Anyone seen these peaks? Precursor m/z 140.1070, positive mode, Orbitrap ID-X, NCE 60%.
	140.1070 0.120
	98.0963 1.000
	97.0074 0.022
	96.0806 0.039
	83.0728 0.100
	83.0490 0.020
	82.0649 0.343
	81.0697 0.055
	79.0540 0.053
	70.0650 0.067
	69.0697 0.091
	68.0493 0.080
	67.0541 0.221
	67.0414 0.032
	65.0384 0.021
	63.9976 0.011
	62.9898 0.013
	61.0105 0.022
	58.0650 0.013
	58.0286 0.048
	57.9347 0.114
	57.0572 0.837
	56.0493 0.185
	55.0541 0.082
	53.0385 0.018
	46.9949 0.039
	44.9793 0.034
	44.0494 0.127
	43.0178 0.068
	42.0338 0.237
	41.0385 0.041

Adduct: [M+H]+
Candidate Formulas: C8H13NO (+0.1 ppm)
Formula: C8H13NO
Class: Alkaloids and derivatives / Tropane alkaloids
Np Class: Alkaloids; Lysine alkaloids
Groups: ketone, tertiary amine, pyrrolidine
Smiles: CN1C2CCC1CC(=O)C2
Name: (1R,5S)-8-methyl-8-azabicyclo[3.2.1]octan-3-one
Reported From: Hyoscyamus albus, Datura stramonium, Brugmansia arborea, Hyoscyamus niger and 7 more
